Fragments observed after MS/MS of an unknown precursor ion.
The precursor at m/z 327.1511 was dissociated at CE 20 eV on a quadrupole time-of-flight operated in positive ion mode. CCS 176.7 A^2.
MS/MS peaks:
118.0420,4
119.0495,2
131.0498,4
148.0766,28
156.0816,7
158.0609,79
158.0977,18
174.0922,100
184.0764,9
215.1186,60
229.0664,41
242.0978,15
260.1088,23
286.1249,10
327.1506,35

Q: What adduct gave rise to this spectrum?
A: [M+H]+
Q: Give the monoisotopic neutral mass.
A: 326.1431
Q: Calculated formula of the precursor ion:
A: C19H20FN2O2+
Q: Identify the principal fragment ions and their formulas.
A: 260.1088 C15H15FNO2+, 242.0978 C15H13FNO+, 229.0664 C14H10FO2+
Q: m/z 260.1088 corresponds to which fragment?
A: C15H15FNO2+
Q: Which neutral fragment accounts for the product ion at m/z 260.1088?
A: C4H5N
Q: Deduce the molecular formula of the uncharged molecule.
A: C19H19FN2O2
Q: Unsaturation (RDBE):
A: 11
Q: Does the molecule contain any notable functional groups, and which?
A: amide, nitrile, benzene ring, aryl fluoride
Q: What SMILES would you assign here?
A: CC(CC#N)N(C)C(=O)c1cccc(COc2cccc(F)c2)c1
Q: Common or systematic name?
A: N-(1-cyanopropan-2-yl)-3-[(3-fluorophenoxy)methyl]-N-methylbenzamide
